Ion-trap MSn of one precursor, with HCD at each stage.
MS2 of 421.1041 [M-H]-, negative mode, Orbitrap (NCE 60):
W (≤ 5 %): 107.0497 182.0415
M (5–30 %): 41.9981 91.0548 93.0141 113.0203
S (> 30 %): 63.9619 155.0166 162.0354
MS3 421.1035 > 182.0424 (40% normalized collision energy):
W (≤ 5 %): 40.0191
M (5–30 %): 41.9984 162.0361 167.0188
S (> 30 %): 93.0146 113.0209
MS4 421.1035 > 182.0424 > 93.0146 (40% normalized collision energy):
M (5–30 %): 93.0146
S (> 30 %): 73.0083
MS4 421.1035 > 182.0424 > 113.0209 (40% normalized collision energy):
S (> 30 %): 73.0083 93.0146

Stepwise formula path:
C20H19F2N2O4S- -(C11H13NO3S)-> C9H6F2NO- -(C3H4FNO)-> C6H2F-
C20H19F2N2O4S- -(C11H13NO3S)-> C9H6F2NO- -(C3H3NO)-> C6H3F2-
Provide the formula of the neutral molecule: C20H20F2N2O4S. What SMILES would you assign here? Cc1ccc(S(=O)(=O)CCCN2C(=O)NC(C)(c3ccc(F)cc3F)C2=O)cc1.
